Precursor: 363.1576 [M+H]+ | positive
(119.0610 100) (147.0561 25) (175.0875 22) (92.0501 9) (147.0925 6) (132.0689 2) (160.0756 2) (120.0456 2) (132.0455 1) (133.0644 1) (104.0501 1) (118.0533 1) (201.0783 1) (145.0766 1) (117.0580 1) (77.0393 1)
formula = C19H18N6O2
fragments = 175.0875 C10H11N2O+, 147.0925 C9H11N2+, 147.0561 C8H7N2O+, 119.0610 C7H7N2+, 92.0501 C6H6N+
rdbe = 14
smiles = CCn1c(=O)n(CC(=O)Nc2cccc(-n3ccnn3)c2)c2ccccc21
instrument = Bruker timsTOF Pro 2
collision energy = 60 eV
ccs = 197.6
